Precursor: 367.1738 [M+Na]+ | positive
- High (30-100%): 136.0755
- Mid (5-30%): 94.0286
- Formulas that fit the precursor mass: C16H26F2N4S (-0.1 ppm), C18H24N4O3 (-0.8 ppm), C13H24F4N4O2 (+3.0 ppm); 22 CHNOPSFCl formulas within 5 ppm
- Which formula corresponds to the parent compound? C18H24N4O3
- Enter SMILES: CCCn1cccc1C(=O)N1CCC2CCC21c1nnc(COC)o1
- MS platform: Orbitrap ID-X
- Which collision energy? 60% (normalized)
